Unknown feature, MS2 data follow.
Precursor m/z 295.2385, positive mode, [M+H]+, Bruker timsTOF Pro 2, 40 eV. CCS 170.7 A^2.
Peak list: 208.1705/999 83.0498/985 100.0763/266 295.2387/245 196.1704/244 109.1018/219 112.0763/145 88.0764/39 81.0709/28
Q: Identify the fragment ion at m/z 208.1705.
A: C13H22NO+
Q: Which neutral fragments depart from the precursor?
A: C4H9NO (morpholine) to 208.1705
Q: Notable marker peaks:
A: 100.0763 = methylene-morpholinium
Q: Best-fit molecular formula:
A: C17H30N2O2
Q: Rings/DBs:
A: 4
Q: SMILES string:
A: CC1(C(=O)NCC2(CN3CCOCC3)CCCCC2)CC1
